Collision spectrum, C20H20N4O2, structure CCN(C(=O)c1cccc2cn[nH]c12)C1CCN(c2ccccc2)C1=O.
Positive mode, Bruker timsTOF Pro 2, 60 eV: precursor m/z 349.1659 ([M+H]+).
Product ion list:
major (over 30%) | 145.0405 [C8H5N2O+] 117.0456 [C7H5N2+] 90.0344 [C6H4N+]
Ion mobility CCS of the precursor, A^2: 183.4
